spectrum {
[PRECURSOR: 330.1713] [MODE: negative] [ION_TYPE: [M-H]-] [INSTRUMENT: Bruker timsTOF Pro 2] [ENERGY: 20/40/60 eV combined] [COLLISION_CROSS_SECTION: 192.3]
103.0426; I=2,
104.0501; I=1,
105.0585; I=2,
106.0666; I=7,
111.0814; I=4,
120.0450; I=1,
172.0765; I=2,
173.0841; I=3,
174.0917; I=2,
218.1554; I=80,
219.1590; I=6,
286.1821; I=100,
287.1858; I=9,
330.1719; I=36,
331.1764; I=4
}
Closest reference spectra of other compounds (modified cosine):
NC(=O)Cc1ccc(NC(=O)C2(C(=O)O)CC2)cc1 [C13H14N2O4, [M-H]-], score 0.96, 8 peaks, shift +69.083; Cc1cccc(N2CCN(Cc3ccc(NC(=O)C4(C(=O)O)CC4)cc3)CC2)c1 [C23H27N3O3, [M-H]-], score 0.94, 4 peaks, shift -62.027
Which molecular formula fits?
C19H25NO4
Assign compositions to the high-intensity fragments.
286.1821 C18H24NO2-; 218.1554 C14H20NO-; 111.0814 C7H11O-; 106.0666 C7H8N-
Neutral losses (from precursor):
CO2 (carbon dioxide) to 286.1821
Which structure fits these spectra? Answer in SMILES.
C1(OCc2cccc(NC(=O)C3(C(=O)O)CC3)c2)CCCC(C)C1
